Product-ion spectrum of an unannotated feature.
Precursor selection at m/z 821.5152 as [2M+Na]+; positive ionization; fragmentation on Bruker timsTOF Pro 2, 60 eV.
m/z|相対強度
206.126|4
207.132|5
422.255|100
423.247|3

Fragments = 206.126 C9H17N3NaO+
Formula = C22H33N5O2
Rdbe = 9
Smiles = O=C(NCc1ccccc1N1CCCCC1)N1CCC(N2CCCNC2=O)CC1
Name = 4-(2-oxo-1,3-diazinan-1-yl)-N-{[2-(piperidin-1-yl)phenyl]methyl}piperidine-1-carboxamide
